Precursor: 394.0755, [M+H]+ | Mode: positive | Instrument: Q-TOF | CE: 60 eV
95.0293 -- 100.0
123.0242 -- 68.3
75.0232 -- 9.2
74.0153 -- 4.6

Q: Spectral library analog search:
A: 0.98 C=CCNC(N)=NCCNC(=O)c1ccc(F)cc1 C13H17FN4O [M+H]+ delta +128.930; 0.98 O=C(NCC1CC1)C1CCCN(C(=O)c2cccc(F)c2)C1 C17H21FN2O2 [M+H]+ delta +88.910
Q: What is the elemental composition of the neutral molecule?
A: C21H13ClFN3O2
Q: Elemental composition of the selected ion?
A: C21H14ClFN3O2+
Q: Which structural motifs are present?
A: amide, benzene ring, aryl fluoride, aryl chloride
Q: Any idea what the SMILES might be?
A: O=C(Nc1ccc(Cl)cc1-c1nc2ccccc2nc1O)c1ccccc1F
Q: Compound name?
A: N-[4-chloro-2-(3-hydroxyquinoxalin-2-yl)phenyl]-2-fluorobenzamide
